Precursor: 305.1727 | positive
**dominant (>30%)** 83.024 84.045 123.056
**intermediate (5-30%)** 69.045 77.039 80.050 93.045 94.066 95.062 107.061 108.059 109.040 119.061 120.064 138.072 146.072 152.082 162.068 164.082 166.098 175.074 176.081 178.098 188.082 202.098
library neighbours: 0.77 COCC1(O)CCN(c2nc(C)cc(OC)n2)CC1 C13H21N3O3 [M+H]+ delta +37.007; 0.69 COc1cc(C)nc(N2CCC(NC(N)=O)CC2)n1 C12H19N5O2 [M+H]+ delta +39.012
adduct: [M+H]+
neutral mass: 304.1648
candidate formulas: C14H20N6O2 (+2.1 ppm), C16H26F2OS (-6.0 ppm), C9H20F4N6O (+6.4 ppm), C18H24O4 (-6.7 ppm); 23 CHNOPSFCl formulas within 10 ppm
formula: C14H20N6O2
smiles: COc1cc(C)nc(N2CCCC(O)(Cn3ccnn3)C2)n1
instrument: Bruker timsTOF Pro 2
collision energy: 60 eV
ccs: 164.7
